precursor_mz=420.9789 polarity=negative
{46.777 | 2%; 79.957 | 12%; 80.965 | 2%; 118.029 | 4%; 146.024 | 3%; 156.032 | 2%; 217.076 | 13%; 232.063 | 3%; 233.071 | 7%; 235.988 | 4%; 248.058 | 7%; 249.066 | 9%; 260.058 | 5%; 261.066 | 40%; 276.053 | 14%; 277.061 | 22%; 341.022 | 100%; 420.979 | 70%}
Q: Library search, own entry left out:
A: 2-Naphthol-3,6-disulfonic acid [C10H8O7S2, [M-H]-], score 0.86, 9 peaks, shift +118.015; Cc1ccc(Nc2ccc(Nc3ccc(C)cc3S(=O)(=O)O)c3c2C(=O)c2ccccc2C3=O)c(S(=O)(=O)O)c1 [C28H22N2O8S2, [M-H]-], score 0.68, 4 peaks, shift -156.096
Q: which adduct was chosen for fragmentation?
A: [M-H]-
Q: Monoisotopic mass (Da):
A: 421.9879
Q: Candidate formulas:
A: C12H10Cl2FN6O4P (-0.1 ppm), C21H3F4N2O2P (-1.5 ppm), C17H6ClF3N4O2S (+2.3 ppm), C16H10N2O8S2 (-4.0 ppm); 144 CHNOPSFCl formulas within 5 ppm
Q: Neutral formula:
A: C16H10N2O8S2
Q: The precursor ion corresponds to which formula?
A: C16H9N2O8S2-
Q: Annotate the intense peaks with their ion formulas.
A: 341.022 C16H9N2O5S-, 261.066 C16H9N2O2-, 217.076 C15H9N2-
Q: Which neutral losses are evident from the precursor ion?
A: O3S (sulfur trioxide) to 341.022
Q: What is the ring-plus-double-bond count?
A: 13
Q: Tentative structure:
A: O=C1C(c2[nH]c3ccc(S(=O)(=O)O)cc3c2O)=Nc2ccc(S(=O)(=O)O)cc21
Q: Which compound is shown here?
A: Indigotindisulfonic acid
Q: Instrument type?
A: Orbitrap ID-X
Q: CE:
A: stepped or merged NCE 20/45/60
